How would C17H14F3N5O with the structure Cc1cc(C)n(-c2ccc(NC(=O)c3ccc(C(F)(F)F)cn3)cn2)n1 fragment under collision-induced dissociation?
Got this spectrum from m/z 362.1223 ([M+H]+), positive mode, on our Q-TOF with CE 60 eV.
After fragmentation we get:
+++, over 30%	119.0243 / 171.0558 / 172.0634 / 174.0666 / 215.0933
++, 5 to 30%	91.0291 / 131.0594 / 133.0399 / 144.0752 / 145.0868 / 146.0215 / 147.0555 / 148.0373 / 157.0399 / 158.0480 / 159.0463 / 160.0471 / 183.0427 / 187.0859 / 198.0668
CCS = 185.9
